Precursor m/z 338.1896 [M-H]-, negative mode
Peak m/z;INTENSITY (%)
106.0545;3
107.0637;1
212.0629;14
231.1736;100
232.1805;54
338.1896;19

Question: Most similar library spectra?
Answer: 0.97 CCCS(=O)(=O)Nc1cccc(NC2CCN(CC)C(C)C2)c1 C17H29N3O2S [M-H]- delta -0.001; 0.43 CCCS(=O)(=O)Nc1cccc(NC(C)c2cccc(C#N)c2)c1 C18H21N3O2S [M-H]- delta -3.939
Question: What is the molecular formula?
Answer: C17H29N3O2S
Question: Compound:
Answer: N-(3-{[1-(propan-2-yl)piperidin-4-yl]amino}phenyl)propane-1-sulfonamide
Question: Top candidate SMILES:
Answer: CCCS(=O)(=O)Nc1cccc(NC2CCN(C(C)C)CC2)c1
Question: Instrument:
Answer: Bruker timsTOF Pro 2
Question: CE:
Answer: 40 eV
Question: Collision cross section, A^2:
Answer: 193.5
